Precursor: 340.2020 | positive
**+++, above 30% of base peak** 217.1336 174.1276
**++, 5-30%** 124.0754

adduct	[M+H]+
formula	C20H25N3O2
fragments	217.1336 C13H17N2O+; 174.1276 C12H16N+; 124.0754 C7H10NO+
smiles	COc1ccccc1NC(=O)NCCc1ccc2c(c1)CCCN2C
instrument	Orbitrap ID-X
collision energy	NCE 20
